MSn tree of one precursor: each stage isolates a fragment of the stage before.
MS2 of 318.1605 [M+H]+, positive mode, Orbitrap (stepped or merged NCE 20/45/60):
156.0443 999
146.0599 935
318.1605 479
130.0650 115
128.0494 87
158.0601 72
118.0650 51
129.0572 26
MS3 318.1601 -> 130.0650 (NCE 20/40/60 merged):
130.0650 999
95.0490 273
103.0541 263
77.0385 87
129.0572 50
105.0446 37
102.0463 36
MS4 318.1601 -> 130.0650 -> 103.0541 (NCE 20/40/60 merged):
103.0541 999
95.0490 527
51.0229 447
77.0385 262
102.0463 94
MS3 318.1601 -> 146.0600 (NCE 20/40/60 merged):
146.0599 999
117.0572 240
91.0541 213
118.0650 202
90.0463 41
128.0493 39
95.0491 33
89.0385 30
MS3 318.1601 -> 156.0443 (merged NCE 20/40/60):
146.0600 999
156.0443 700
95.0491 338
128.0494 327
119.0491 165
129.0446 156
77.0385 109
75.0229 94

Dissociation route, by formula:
C20H20N3O+ -(C11H12N2O)-> C9H8N+ -(CHN)-> C8H7+
C20H20N3O+ -(C11H12N2)-> C9H8NO+
C20H20N3O+ -(C10H14N2)-> C10H6NO+
Molecular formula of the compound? C20H19N3O
Top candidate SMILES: O=C(c1cncc2ccccc12)N1CCN(c2ccccc2)CC1
Which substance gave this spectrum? (isoquinolin-4-yl)(4-phenylpiperazin-1-yl)methanone
